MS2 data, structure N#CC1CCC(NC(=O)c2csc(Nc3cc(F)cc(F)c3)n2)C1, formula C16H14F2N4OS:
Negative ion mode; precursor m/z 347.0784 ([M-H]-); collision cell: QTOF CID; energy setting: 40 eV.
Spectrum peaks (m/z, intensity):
128.0317 5
149.9823 9
153.0271 55
169.9884 100
177.0271 69
191.0079 3
211.0145 17
347.0779 3
